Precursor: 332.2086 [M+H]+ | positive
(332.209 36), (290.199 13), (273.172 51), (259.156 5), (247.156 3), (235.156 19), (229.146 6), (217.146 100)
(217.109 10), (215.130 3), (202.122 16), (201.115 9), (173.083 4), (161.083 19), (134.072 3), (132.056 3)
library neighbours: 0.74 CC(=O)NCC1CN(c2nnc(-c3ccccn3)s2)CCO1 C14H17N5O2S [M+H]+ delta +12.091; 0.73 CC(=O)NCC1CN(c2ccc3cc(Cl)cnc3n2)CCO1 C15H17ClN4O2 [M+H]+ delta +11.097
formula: C17H25N5O2
fragments: 273.172 C15H21N4O+; 217.146 C12H17N4+; 161.083 C8H9N4+
rdbe: 8
name: N-[(4-{2-tert-butylpyrazolo[1,5-a]pyrazin-4-yl}morpholin-2-yl)methyl]acetamide
smiles: CC(=O)NCC1CN(c2nccn3nc(C(C)(C)C)cc23)CCO1
instrument: Bruker timsTOF Pro 2
collision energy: 40 eV
ccs: 184.5
